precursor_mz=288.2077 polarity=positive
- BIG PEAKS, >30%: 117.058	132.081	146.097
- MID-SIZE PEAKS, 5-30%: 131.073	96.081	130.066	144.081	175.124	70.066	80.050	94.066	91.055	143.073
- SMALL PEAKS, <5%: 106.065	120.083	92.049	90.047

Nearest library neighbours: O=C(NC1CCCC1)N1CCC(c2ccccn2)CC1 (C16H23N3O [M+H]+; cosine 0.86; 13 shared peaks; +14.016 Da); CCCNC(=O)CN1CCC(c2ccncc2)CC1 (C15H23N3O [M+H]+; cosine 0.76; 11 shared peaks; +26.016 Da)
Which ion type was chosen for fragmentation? [M+H]+
State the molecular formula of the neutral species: C17H25N3O
Label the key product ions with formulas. 175.124 C11H15N2+, 146.097 C10H12N+, 144.081 C10H10N+, 132.081 C9H10N+, 131.073 C9H9N+, 130.066 C9H8N+, 117.058 C8H7N+, 96.081 C6H10N+
What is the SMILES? O=C(CN1CCC(c2ccccn2)CC1)N1CCCCC1
Any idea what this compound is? 1-(piperidin-1-yl)-2-[4-(pyridin-2-yl)piperidin-1-yl]ethan-1-one
MS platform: Bruker timsTOF Pro 2
Collision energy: 60 eV
CCS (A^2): 170.5
